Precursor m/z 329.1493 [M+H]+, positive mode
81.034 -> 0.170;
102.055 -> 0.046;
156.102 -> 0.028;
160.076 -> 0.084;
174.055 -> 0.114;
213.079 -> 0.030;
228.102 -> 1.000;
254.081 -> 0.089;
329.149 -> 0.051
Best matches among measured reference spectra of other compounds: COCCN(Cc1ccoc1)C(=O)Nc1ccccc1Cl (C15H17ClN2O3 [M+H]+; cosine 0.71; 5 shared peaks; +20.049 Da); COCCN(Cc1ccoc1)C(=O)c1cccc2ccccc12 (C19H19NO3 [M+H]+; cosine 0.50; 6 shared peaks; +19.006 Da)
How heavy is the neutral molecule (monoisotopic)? 328.1423
Possible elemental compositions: C18H20N2O4 (-0.9 ppm), C10H22ClFN6O3 (-1.7 ppm), C15H21FN2O5 (-4.3 ppm); 25 CHNOPSFCl formulas within 5 ppm
What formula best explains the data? C18H20N2O4
Ion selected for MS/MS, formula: C18H21N2O4+
Report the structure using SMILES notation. COCCN(Cc1ccoc1)C(=O)c1cc2ccc(OC)cc2[nH]1
Instrument: Orbitrap ID-X
CE: 15% (normalized)
